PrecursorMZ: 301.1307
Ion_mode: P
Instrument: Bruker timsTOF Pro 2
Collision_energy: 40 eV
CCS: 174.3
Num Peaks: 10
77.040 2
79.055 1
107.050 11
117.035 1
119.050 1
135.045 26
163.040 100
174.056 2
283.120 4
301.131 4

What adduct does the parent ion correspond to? [M+H]+
The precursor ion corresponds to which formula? C15H17N4O3+
Q: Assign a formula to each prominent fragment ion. 283.120 C15H15N4O2+; 163.040 C9H7O3+; 135.045 C8H7O2+; 107.050 C7H7O+
Neutral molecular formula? C15H16N4O3
RDBE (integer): 10
Report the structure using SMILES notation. Cc1cc(C(=O)O)ccc1C(=O)N1CCCn2nncc2C1
Which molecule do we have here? 3-methyl-4-{4H,5H,6H,7H,8H-[1,2,3]triazolo[1,5-a][1,4]diazepine-5-carbonyl}benzoic acid
